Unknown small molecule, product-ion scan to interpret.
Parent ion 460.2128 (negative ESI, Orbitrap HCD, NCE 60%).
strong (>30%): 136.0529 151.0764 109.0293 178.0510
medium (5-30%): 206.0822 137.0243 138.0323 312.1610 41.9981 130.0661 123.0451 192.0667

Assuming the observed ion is [M-H]-, M is 460.2128 + 1.0073 = 461.2201 Da.
Against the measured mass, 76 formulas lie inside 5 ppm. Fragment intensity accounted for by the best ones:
C28H31NO5 -0.3 ppm, 100%
C18H29F2N7O5 +0.5 ppm, 100%
C20H35N3O7S +1.1 ppm, 100%
C23H32ClN5O3 +1.5 ppm, 100%
Equal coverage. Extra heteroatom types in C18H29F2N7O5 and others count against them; C28H31NO5 stands (-0.3 ppm, RDBE 14).
Identify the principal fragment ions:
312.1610 C19H22NO3-, loss of C9H8O2
206.0822 C11H12NO3-, loss of C17H18O2
192.0667 C10H10NO3-, loss of C18H20O2
151.0764 C9H11O2-, loss of C19H19NO3
136.0529 C8H8O2-, loss of C20H22NO3
130.0661 C9H8N-, loss of C19H22O5
41.9981 CNO-, loss of C27H30O4; cyanate
Substructure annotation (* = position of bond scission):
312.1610 *N(CCCc1ccccc1)C(=O)c1cc(OC)c(C)c(OC)c1
151.0764 *c1cc(OC)c(C)c(OC)c1
136.0529 *c1ccc(CC(=O)O)cc1
130.0661 *N(*)CCCc1ccccc1
Correct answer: COc1cc(C(=O)N(CCCc2ccccc2)Cc2ccc(CC(=O)O)cc2)cc(OC)c1C with formula C28H31NO5
